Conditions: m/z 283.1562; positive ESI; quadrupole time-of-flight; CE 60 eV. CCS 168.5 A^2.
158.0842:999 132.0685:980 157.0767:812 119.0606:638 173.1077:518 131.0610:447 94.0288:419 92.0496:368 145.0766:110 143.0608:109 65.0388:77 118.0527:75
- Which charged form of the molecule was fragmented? [M+H]+
- What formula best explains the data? C16H18N4O
- What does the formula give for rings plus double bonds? 10
- Anyone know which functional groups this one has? amide; benzene ring; imidazole
- Top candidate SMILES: CC(C)C(NC(=O)c1ccc[nH]1)c1nc2ccccc2[nH]1
